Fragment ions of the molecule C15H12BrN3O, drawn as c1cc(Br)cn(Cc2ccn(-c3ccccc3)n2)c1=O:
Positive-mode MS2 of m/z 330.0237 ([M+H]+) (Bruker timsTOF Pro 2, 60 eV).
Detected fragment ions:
	77.039,0.735 <C6H5+>
	89.039,0.100
	90.047,0.101
	103.055,0.340
	104.052,0.152
	116.050,0.595
	117.058,0.736
	128.050,0.120 <C9H6N+>
	128.062,0.047
	129.045,0.024
	129.057,0.071
	130.066,1.000
	140.050,0.035 <C10H6N+>
	142.053,0.062 <C9H6N2+>
	155.061,0.080 <C10H7N2+>
	156.069,0.177 <C10H8N2+>
	157.077,0.995 <C10H9N2+>
